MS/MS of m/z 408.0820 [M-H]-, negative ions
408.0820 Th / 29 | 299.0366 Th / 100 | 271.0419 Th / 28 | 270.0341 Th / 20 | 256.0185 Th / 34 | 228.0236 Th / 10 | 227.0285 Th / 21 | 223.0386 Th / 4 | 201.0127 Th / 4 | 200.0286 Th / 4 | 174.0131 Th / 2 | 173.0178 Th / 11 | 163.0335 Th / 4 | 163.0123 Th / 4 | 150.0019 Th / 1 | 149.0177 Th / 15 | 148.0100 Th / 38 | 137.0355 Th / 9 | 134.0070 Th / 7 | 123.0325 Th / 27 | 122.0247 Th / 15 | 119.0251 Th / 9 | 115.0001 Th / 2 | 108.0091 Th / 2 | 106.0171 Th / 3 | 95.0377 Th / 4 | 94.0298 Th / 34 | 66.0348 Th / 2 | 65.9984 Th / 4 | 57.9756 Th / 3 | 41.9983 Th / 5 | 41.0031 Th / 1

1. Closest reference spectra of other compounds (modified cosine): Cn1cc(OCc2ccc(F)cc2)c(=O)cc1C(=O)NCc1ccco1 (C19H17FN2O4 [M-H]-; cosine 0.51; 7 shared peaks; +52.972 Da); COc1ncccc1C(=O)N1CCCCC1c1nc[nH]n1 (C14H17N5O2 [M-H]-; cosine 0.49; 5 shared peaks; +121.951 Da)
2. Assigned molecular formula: C21H16FN3O3S
3. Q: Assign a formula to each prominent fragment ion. 299.0366 C14H9N3O3S-; 270.0341 C13H8N3O2S-; 256.0185 C12H6N3O2S-; 149.0177 C7H5N2S-; 148.0100 C7H4N2S-; 123.0325 C6H5NO2-; 122.0247 C6H4NO2-; 94.0298 C5H4NO-
4. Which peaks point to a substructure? 41.9983 = cyanate
5. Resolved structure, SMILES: Cn1cc(OCc2ccc(F)cc2)c(=O)cc1C(=O)Nc1nc2ccccc2s1
6. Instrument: Orbitrap ID-X, MSn scans merged into one pseudo-MS2
7. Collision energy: NCE 20/30/40/60 merged
